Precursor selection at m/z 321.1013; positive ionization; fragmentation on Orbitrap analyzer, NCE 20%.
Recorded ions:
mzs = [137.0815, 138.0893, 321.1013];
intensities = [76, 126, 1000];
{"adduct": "[M+H]+", "neutral_mass": "320.0943", "precursor_ion": "C14H17N4O3S+", "fragments": "138.0893 C6H10N4+, 137.0815 C6H9N4+", "formula": "C14H16N4O3S", "rdbe": "9", "groups": "sulfonamide, benzene ring, pyrimidine", "name": "N-[2-(dimethylamino)pyrimidin-5-yl]-2,3-dihydro-1-benzofuran-5-sulfonamide", "smiles": "CN(C)c1ncc(NS(=O)(=O)c2ccc3c(c2)CCO3)cn1"}
